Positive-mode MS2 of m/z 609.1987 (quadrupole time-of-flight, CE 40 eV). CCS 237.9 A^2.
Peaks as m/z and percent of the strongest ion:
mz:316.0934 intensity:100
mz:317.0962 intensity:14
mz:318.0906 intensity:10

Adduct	[2M+Na]+
Neutral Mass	293.1043
Formula	C13H16ClN5O
Precursor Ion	C26H32Cl2N10NaO2+
